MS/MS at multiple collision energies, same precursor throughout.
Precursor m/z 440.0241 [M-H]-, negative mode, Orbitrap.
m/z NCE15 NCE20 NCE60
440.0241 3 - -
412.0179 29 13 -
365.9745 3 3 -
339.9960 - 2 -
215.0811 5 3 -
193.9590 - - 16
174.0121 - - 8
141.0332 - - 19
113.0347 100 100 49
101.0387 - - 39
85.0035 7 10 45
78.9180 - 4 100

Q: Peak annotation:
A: 412.0179 C20H15BrNO4-; 113.0347 C4H5N2O2-
Q: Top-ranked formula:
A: C20H16BrN3O4
Q: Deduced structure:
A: CCOC(=O)C1=NNC2(c3ccccc3)C(=O)N(c3cccc(Br)c3)C(=O)C12
